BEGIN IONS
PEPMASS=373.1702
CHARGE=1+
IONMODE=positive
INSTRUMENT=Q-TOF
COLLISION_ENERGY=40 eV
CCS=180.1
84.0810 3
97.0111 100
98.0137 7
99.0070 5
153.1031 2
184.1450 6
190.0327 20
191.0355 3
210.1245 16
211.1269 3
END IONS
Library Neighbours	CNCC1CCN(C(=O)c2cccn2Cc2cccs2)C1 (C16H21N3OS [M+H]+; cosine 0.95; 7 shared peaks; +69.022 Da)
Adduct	[M+H]+
Candidate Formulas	C19H24N4O2S (+2.5 ppm), C15H30ClFN2O3S (-5.5 ppm), C16H25F5N2S (-7.9 ppm); 82 CHNOPSFCl formulas within 10 ppm
Formula	C19H24N4O2S
Fragments	210.1245 C10H16N3O2+; 190.0327 C10H8NOS+; 184.1450 C9H18N3O+; 97.0111 C5H5S+; 84.0810 C5H10N+
Groups	amide; lactam; secondary amine; piperidine; piperazine; thiophene
Smiles	O=C(c1cccn1Cc1cccs1)N1CCCC(N2CCNCC2=O)C1
Name	1-(1-{1-[(thiophen-2-yl)methyl]-1H-pyrrole-2-carbonyl}piperidin-3-yl)piperazin-2-one
